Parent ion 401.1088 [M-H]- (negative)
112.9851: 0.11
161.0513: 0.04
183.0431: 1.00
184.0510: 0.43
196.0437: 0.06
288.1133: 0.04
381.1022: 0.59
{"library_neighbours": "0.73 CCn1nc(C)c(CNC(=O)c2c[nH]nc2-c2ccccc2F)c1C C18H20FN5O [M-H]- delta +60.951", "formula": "C19H19FN4O3S", "fragments": "381.1022 C19H17N4O3S-, 184.0510 C10H6N3O-, 183.0431 C10H5N3O-", "neutral_losses": "FH (hydrogen fluoride) to 381.1022", "smiles": "[nH]1ncc(C(=O)NC(C)c2cccc(S(=O)(=O)NC)c2)c1-c1ccccc1F", "instrument": "Orbitrap ID-X", "collision_energy": "NCE 30"}
